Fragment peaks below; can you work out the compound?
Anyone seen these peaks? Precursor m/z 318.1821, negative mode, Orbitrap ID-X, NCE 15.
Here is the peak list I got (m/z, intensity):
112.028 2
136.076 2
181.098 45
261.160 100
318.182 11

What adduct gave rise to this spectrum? [M-H]-. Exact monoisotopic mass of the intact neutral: 319.1896. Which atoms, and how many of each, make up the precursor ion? C17H24N3O3-. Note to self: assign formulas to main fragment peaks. 261.160 C15H21N2O2-; 181.098 C9H13N2O2-. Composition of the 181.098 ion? C9H13N2O2-. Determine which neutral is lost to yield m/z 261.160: C2H3NO. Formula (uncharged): C17H25N3O3. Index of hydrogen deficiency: 7. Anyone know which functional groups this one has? amide; pyridine. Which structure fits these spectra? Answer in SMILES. CCc1cc(C(=O)N(CC(=O)NC)CC2CCC2)cn(C)c1=O.
